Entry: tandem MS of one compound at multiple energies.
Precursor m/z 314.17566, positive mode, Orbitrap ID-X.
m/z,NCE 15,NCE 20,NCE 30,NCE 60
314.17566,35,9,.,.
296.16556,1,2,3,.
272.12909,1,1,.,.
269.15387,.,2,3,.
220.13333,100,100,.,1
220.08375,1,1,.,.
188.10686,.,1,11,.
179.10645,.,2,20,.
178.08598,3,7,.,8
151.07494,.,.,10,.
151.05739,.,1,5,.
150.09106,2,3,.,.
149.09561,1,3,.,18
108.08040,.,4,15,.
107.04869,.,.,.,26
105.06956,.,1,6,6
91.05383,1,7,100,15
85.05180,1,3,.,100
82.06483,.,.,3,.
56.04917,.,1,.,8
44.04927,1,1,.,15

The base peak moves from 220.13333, C13H18NO2+, at the lowest energy to 85.05180, C4H7NO+, at the highest.
Question: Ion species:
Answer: [M+H]+
Question: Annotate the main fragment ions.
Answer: 220.13333 C13H18NO2+, 188.10686 C12H14NO+, 179.10645 C11H15O2+, 149.09561 C10H13O+, 108.08040 C7H10N+, 107.04869 C7H7O+, 91.05383 C7H7+, 85.05180 C4H7NO+
Question: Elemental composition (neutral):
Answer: C19H23NO3
Question: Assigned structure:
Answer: CC(C)c1ccc(OCC(=O)NCCOc2ccccc2)cc1
